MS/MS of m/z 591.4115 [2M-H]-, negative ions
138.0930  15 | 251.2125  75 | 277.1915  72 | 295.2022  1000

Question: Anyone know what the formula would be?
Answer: C16H28N2O3
Question: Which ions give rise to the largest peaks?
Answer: 295.2022 C16H27N2O3-; 277.1915 C16H25N2O2-; 251.2125 C15H27N2O-
Question: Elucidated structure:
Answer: CC1CCCC(C(=O)O)N1CC(=O)NCC1CCCCC1
Question: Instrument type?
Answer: Bruker timsTOF Pro 2
Question: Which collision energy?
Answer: stepped 20/40/60 eV
Question: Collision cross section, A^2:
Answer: 243.6
